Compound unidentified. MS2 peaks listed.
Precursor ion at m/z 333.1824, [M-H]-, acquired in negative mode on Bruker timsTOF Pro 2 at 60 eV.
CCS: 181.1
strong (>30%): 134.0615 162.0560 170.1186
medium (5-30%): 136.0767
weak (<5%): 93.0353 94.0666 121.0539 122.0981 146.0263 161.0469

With [M-H]- as the ion type, we get M = 333.1824 + 1.0073 = 334.1897.
Elemental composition C18H26N2O4 (+1.3 ppm, RDBE 7), picked from 28 formulas within 10 ppm.
Assign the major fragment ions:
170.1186 C9H16NO2-, loss of C9H9NO2
162.0560 C9H8NO2-, loss of C9H17NO2
136.0767 C8H10NO-, loss of C10H15NO3
134.0615 C8H8NO-, loss of C10H17NO3
94.0666 C6H8N-, loss of C12H17NO4
Which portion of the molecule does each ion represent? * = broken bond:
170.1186 *NC(C(=O)O)C1CCCCCC1
162.0560 *C(=O)Cc1c(C)cc(C)[nH]c1=O
136.0767 *Cc1c(C)cc(C)[nH]c1=O
134.0615 *Cc1c(C)cc(C)[nH]c1=O
Taken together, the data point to 2-cycloheptyl-2-[2-(4,6-dimethyl-2-oxo-1,2-dihydropyridin-3-yl)acetamido]acetic acid (C18H26N2O4; Cc1cc(C)c(CC(=O)NC(C(=O)O)C2CCCCCC2)c(=O)[nH]1).
